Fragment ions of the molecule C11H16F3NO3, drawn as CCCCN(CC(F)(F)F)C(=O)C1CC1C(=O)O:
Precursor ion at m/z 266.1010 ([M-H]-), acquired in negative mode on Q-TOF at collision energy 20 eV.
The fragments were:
68.997:2[CF3-] 107.014:7 111.009:7[C5H3O3-] 114.073:2[C6H9FN-] 138.092:7[C8H12NO-] 149.012:5 150.093:5[C9H12NO-] 162.093:17[C10H12NO-] 169.019:10[C7H4FNO3-] 178.088:30[C10H12NO2-] 182.098:3[C10H13FNO-] 206.082:100[C11H12NO3-] 226.089:58[C11H13FNO3-] 246.095:23[C11H14F2NO3-] 266.102:13[C11H15F3NO3-]
